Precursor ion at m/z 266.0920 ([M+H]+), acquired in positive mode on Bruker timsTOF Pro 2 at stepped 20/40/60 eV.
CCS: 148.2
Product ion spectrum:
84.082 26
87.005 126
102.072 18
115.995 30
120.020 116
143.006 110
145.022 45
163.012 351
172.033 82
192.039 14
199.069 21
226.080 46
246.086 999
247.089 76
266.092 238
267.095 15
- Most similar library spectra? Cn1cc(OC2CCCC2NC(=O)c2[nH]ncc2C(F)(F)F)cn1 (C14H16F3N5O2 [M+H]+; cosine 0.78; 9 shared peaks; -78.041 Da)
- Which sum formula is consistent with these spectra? C10H11F4N3O
- What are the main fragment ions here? 246.086 C10H11F3N3O+, 172.033 C6H4F2N3O+, 163.012 C5H2F3N2O+, 143.006 C5HF2N2O+, 120.020 C5H2N3O+
- Functional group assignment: amide; piperidine; pyrazole; trifluoromethyl
- Give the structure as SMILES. O=C(c1[nH]ncc1C(F)(F)F)N1CCC(F)CC1
